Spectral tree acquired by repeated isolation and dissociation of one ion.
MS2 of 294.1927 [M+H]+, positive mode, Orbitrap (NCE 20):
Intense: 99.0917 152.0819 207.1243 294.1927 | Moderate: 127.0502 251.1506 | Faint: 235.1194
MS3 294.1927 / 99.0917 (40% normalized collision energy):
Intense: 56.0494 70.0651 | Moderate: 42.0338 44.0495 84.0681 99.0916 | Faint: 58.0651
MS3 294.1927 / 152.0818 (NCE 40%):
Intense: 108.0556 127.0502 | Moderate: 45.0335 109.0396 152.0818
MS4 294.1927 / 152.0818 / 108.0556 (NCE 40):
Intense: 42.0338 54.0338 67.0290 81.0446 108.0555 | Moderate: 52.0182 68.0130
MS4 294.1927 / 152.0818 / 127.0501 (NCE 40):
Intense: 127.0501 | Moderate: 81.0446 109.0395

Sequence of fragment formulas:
C14H24N5O2+, minus C9H13N3O2 gives C5H11N2+
C14H24N5O2+, minus C7H14N2O gives C7H10N3O+, minus C2H4O gives C5H6N3+
1. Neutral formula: C14H23N5O2
2. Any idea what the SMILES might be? Cn1cnc(C(=O)N2CCN(CC(=O)NC(C)C)CC2)c1
